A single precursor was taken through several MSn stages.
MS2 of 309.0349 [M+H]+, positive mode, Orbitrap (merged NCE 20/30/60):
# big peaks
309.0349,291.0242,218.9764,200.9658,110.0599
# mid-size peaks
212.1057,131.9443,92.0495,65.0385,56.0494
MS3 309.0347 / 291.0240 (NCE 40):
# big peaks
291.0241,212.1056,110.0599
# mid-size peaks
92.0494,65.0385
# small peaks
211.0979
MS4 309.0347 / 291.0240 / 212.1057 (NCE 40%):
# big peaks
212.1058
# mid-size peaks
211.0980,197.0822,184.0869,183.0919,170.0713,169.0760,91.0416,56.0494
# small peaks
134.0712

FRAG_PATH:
C12H14BrN4O+, minus H2O gives C12H12BrN4+, minus Br gives C12H12N4+
Which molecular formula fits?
C12H13BrN4O
Suggested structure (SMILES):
n1(C)nc(C(=O)NCc2ccccn2)c(Br)c1C
